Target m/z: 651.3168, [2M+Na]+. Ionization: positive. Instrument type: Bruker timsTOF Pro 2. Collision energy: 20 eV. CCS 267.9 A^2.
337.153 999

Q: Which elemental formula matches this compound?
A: C18H22N2O3
